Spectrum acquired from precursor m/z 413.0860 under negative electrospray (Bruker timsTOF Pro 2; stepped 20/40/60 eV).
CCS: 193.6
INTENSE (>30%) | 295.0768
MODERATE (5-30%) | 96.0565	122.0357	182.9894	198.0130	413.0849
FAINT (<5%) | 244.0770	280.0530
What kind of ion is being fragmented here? [M-H]-. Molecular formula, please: C17H20ClFN4O3S. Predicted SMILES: Cc1cc(NC(=O)CN(C)c2ccc(F)c(Cl)c2)n(C2CCS(=O)(=O)C2)n1.
